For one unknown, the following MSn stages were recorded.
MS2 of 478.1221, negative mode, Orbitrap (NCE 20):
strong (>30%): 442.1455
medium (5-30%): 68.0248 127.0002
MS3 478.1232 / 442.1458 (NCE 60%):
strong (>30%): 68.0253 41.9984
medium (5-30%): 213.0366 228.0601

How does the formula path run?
C23H21ClN7OS-, minus ClH gives C23H20N7OS-
{"adduct": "[M+Cl]-", "formula": "C23H21N7OS", "smiles": "Cc1nn(C)c2nc(-c3cccs3)cc(C(=O)NCc3ccccc3Cn3cncn3)c12"}
